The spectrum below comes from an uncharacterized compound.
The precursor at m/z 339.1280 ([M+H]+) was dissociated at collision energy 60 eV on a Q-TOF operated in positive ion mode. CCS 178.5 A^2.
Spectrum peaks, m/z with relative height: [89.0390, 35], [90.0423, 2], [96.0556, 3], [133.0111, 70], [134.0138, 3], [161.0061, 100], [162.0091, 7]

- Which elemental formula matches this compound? C18H18N4OS
- Tentative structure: O=C(c1cc2ccccc2s1)N1CCC(Nc2cccnn2)CC1
- Annotated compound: N-[1-(1-benzothiophene-2-carbonyl)piperidin-4-yl]pyridazin-3-amine
